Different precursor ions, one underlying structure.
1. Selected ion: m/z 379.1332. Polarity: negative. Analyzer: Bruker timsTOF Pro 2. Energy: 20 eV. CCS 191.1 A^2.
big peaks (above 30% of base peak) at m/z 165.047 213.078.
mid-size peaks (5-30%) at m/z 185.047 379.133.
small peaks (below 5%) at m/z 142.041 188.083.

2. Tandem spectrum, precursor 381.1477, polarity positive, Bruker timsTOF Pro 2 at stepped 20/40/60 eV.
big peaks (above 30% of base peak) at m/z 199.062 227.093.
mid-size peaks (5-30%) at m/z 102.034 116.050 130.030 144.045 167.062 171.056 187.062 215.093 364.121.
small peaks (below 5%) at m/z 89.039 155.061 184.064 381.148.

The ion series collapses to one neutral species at 380.1405 from 379.1332 as [M-H]-, 380.1404 from 381.1477 as [M+H]+.
1. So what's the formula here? C19H17FN6O2
2. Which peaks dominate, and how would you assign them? from the [M+H]+ precursor, 364.121 C19H15FN5O2+; 227.093 C12H11N4O+; 215.093 C11H11N4O+; 199.062 C10H7N4O+; 167.062 C8H8FN2O+
3. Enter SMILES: CCn1c(=O)c2ccccc2n2c(CNc3ccc(C(N)=O)c(F)c3)nnc12
4. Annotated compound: 4-[({4-ethyl-5-oxo-4H,5H-[1,2,4]triazolo[4,3-a]quinazolin-1-yl}methyl)amino]-2-fluorobenzamide
